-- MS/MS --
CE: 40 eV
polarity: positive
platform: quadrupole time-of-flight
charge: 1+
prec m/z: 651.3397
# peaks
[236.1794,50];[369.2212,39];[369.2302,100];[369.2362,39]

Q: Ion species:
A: [2M+H]+
Q: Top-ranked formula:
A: C16H19N7O
